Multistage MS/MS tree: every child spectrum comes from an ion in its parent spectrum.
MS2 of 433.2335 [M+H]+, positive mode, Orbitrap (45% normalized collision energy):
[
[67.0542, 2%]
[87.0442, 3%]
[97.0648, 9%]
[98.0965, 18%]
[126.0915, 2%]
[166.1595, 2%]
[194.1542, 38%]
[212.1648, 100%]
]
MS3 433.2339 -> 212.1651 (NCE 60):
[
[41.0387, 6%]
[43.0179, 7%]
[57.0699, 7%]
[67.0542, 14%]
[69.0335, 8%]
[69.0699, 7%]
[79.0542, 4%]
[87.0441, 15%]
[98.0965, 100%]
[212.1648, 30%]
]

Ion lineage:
C23H33N2O6+ -(C11H11NO4)-> C12H22NO2+
{"formula": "C23H32N2O6", "smiles": "OC1(CN2CCC(COc3noc4cccc(OC5CCOC5)c34)CC2)CCOCC1"}
